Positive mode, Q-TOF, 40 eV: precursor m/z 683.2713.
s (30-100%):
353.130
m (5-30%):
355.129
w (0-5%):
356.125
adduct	[2M+Na]+
formula	C18H22N2O2S
